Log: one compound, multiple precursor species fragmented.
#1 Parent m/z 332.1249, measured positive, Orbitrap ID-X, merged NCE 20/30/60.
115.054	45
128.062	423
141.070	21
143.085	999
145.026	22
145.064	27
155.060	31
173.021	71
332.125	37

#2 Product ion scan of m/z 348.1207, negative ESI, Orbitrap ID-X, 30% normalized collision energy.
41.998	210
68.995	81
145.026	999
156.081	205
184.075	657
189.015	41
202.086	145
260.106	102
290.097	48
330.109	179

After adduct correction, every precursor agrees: 349.1282 from 332.1249 as [M+H-H2O]+, 349.1280 from 348.1207 as [M-H]-.
Write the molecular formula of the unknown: C19H18F3NO2. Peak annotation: from the [M-H]- precursor, 330.109 C19H15F3NO-; 184.075 C12H10NO-; 156.081 C11H10N-; 145.026 C7H4F3-; 41.998 CNO-. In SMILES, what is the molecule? c1cccc2c1CC(O)(CNC(=O)c1ccccc1C(F)(F)F)CC2.
